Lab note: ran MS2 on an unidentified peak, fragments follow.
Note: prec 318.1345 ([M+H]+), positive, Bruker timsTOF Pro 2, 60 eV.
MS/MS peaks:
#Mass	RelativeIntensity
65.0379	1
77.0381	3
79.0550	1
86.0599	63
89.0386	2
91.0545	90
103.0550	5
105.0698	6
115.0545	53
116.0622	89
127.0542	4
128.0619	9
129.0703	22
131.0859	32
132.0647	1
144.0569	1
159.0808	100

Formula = C17H19NO5
Smiles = Cc1ccc2c(CC(=O)N3CCOCC3C(=O)O)coc2c1C
